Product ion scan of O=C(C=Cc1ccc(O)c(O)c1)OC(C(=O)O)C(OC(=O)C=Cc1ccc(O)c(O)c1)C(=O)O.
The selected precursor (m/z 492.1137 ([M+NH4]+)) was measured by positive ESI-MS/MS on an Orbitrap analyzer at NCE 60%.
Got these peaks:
s [over 30%]	135.0441, 145.0285, 163.0391
m [5 to 30%]	89.0383, 107.0490, 117.0334
w [up to 5%]	79.0540
